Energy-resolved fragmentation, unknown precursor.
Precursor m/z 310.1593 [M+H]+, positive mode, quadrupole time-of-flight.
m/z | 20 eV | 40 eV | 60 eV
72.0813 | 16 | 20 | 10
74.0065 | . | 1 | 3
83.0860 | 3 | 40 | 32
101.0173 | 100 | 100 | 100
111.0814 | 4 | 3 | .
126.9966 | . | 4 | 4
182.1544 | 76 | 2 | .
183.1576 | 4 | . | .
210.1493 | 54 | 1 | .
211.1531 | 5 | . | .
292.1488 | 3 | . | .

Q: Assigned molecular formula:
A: C15H23N3O2S
Q: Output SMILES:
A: CC(C)C(NC(=O)C1CCCCC1)C(=O)Nc1nccs1
